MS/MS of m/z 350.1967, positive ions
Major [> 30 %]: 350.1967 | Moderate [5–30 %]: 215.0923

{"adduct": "[M+H]+", "candidate_formulas": "C20H31NS2 (-1.1 ppm), C12H24F5N5O (-1.9 ppm), C20H23N5O (-2.4 ppm), C17H32FNOS2 (-4.3 ppm); 14 CHNOPSFCl formulas within 5 ppm", "formula": "C20H23N5O", "fragments": "215.0923 C11H11N4O+", "smiles": "Cn1nc(-c2cccnc2)cc1CNC(=O)NCCCc1ccccc1", "instrument": "Orbitrap ID-X", "collision_energy": "NCE 20%"}
